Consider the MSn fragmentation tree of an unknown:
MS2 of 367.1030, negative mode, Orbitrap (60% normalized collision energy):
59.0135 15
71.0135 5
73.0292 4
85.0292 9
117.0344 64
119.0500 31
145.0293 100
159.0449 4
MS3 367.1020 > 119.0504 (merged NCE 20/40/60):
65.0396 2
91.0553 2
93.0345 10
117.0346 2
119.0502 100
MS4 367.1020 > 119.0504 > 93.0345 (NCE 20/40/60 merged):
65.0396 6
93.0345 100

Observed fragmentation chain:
C17H19O9- -(C9H12O8)-> C8H7O- -(C2H2)-> C6H5O-
Q: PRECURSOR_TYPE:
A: [M-H]-
Q: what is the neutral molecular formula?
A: C17H20O9
Q: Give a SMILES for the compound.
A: CC(=O)OC1C(O)C(CO)OC(O)C1OC(=O)C=Cc1ccc(O)cc1
Q: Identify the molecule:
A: [4-acetyloxy-2,5-dihydroxy-6-(hydroxymethyl)oxan-3-yl] (E)-3-(4-hydroxyphenyl)prop-2-enoate
